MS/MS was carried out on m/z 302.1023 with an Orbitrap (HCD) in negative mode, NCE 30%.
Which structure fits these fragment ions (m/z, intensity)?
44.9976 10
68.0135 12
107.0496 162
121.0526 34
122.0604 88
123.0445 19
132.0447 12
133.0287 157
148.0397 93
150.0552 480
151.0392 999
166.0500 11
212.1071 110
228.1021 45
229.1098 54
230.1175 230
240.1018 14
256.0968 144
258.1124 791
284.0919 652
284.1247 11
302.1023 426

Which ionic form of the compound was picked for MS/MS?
[M-H]-
Elemental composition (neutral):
C16H17NO5
Which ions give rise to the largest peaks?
284.0919 C16H14NO4-, 258.1124 C15H16NO3-, 256.0968 C15H14NO3-, 230.1175 C14H16NO2-, 151.0392 C8H7O3-, 150.0552 C8H8NO2-, 133.0287 C8H5O2-, 107.0496 C7H7O-
Annotated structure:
Cc1cc2c(cc1NC(=O)C1CC=CCC1C(=O)O)OCO2
